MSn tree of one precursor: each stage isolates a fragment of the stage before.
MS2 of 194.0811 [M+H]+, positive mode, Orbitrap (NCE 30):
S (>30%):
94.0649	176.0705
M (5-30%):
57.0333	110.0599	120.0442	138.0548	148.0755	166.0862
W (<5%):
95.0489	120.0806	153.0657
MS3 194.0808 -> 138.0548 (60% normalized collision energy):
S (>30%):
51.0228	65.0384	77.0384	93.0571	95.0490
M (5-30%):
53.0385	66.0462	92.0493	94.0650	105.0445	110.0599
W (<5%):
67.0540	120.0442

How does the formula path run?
C10H12NO3+ -(C3H4O)-> C7H8NO2+
formula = C10H11NO3
smiles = CCC(=O)Nc1cccc(C(=O)O)c1
